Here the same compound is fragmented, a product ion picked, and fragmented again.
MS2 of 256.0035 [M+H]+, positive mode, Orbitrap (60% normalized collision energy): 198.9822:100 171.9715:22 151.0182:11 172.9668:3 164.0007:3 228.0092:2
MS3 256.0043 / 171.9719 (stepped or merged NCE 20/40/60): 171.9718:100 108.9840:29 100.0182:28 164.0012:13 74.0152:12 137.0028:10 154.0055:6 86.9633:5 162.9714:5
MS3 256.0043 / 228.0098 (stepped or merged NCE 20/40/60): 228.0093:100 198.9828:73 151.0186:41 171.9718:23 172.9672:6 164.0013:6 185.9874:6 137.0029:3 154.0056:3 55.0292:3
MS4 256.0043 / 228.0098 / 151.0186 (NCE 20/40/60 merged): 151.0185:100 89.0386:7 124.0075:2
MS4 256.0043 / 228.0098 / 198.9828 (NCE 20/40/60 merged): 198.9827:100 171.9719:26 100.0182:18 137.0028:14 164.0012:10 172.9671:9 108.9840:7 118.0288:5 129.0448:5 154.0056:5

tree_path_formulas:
C10H8Cl2N3O+, minus C3H4N2O gives C7H4Cl2N+
C10H8Cl2N3O+, minus CO gives C9H8Cl2N3+, minus CH2ClN2 gives C8H6ClN+
C10H8Cl2N3O+, minus CO gives C9H8Cl2N3+, minus CH3N gives C8H5Cl2N2+
{"formula": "C10H7Cl2N3O", "class": "Benzodiazines", "smiles": "N12CC(=O)N=C1Nc1ccc(Cl)c(Cl)c1C2", "name": "anagrelide"}
